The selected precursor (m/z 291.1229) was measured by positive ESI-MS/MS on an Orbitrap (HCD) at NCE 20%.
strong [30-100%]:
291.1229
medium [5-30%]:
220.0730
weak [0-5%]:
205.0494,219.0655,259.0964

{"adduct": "[M+H]+", "formula": "C16H18O5", "np_class": "Shikimates and Phenylpropanoids / Coumarins / Simple coumarins", "smiles": "C=C(C)C(O)Cc1c(OC)cc2oc(=O)ccc2c1OC", "name": "(-)-Toddanol", "reported_from": "Toddalia asiatica"}
